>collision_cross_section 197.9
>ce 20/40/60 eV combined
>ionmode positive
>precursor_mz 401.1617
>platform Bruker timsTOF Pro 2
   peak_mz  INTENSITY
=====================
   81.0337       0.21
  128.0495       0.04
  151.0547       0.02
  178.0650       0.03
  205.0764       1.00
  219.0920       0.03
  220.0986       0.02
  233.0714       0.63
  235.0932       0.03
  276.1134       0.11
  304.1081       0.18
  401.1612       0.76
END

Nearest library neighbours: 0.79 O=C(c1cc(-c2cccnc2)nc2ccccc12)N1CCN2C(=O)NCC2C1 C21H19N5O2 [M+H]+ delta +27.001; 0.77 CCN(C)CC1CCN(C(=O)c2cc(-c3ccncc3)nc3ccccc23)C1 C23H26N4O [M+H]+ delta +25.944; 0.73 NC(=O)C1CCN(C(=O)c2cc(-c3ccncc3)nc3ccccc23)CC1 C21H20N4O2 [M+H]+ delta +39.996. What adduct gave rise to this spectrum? [M+H]+. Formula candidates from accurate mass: C23H20N4O3 (+2.2 ppm), C13H18F6N8 (-3.6 ppm), C11H20F4N10S (+3.7 ppm), C18H28F4OS2 (+6.6 ppm); 133 CHNOPSFCl formulas within 10 ppm. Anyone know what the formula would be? C23H20N4O3. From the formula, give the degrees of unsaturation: 16. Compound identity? N-[(furan-2-yl)methyl]-2-{N-methyl-1-[2-(pyridin-3-yl)quinolin-4-yl]formamido}acetamide. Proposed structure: CN(CC(=O)NCc1ccco1)C(=O)c1cc(-c2cccnc2)nc2ccccc12.
